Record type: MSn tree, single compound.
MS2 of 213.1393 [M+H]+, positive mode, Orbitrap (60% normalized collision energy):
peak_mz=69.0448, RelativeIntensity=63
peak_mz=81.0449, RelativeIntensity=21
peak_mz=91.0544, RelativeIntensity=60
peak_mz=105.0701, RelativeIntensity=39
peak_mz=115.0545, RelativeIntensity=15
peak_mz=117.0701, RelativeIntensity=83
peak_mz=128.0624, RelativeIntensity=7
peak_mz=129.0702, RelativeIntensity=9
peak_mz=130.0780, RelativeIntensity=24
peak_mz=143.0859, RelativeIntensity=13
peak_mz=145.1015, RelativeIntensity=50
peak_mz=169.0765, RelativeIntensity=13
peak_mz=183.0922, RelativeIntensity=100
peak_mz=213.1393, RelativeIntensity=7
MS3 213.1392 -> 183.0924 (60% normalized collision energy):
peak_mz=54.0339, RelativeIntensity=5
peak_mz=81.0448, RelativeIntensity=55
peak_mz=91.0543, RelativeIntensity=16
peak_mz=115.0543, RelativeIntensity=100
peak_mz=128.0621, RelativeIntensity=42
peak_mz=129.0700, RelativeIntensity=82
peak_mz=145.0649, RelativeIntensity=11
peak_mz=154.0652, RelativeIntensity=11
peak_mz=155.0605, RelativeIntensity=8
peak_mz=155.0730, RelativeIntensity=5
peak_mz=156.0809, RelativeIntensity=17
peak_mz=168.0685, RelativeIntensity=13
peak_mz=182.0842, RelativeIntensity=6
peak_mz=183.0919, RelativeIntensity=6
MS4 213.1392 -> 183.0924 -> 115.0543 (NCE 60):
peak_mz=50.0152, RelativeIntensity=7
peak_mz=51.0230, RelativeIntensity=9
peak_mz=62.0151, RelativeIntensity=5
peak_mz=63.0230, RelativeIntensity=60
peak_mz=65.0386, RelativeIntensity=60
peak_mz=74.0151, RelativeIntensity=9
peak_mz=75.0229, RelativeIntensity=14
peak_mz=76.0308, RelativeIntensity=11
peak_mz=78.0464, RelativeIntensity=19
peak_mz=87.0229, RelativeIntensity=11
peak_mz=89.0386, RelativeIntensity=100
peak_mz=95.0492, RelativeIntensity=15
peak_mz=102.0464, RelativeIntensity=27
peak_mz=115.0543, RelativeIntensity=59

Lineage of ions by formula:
C14H17N2+ -(C2H6)-> C12H11N2+ -(C3H4N2)-> C9H7+
formula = C14H16N2
class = Benzenoids > Indanes
smiles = CCC1(c2cnc[nH]2)Cc2ccccc2C1
name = Atipamezole
